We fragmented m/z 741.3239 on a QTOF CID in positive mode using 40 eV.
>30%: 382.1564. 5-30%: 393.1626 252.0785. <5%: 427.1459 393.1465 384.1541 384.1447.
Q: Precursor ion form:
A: [2M+Na]+
Q: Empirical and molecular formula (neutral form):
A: C19H25N3O2S
Q: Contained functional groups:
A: sulfonamide, benzene ring, pyrazole
Q: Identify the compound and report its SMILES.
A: n1cc(S(=O)(=O)NC2CCc3cc(C)ccc32)cn1C1CCCCC1
